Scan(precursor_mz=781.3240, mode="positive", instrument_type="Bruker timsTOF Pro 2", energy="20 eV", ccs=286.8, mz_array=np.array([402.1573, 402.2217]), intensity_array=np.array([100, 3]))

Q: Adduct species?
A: [2M+Na]+
Q: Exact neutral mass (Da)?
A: 379.1678
Q: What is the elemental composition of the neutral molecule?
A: C17H25N5O3S
Q: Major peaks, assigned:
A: 402.1573 C17H25N5NaO3S+
